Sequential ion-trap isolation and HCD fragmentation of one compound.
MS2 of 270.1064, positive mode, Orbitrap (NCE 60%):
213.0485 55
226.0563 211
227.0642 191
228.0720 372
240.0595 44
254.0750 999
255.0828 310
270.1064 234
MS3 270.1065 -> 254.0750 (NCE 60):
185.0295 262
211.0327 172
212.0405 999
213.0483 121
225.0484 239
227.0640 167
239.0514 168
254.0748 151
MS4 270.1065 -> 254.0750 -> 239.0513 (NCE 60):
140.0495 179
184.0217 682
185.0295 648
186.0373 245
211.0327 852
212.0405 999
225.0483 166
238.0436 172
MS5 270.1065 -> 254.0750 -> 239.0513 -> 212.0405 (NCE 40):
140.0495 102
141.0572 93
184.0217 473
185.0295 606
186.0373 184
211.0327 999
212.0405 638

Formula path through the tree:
C15H16N3S+ -(CH4)-> C14H12N3S+ -(CH3)-> C13H9N3S+ -(CHN)-> C12H8N2S+
ADDUCT	[M]+
FORMULA	C15H16N3S+
SMILES	CNc1ccc2nc3ccc(=[N+](C)C)cc-3sc2c1
